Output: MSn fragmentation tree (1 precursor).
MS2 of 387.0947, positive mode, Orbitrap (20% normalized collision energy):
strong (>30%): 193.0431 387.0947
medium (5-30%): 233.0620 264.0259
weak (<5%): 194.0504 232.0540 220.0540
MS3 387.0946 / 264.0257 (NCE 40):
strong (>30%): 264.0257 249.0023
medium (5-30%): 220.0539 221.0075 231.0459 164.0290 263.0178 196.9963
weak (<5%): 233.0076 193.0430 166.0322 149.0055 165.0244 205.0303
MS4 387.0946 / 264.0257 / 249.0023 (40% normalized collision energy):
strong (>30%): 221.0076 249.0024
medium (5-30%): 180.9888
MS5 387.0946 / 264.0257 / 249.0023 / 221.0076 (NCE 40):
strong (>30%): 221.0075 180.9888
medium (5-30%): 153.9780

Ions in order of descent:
C18H19N4O2S2+, minus C7H9NO gives C11H10N3OS2+, minus CH3 gives C10H7N3OS2+, minus CO gives C9H7N3S2+
{"adduct": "[M+H]+", "formula": "C18H18N4O2S2", "smiles": "COc1ccc2c(c1)SCC(NNC1=Nc3ccc(OC)cc3SC1)=N2"}
